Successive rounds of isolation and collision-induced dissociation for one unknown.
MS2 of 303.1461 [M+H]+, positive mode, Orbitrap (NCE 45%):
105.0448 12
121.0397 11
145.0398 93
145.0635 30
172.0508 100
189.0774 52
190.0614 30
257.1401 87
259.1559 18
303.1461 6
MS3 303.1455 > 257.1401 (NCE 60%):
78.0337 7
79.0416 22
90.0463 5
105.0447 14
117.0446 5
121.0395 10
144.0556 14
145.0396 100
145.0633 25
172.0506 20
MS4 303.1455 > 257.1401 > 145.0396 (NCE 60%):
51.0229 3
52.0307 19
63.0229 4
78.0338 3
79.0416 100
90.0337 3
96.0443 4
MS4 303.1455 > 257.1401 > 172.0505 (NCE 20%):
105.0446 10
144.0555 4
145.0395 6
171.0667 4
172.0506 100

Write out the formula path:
C15H19N4O3+ -(CH2O2)-> C14H17N4O+ -(C5H11N)-> C9H6N3O+
1. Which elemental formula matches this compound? C15H18N4O3
2. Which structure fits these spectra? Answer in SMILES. CCC(C)C(NC(=O)c1cnn(-c2cccnc2)c1)C(=O)O
3. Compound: (2S,3S)-3-methyl-2-{[1-(pyridin-3-yl)-1H-pyrazol-4-yl]formamido}pentanoic acid
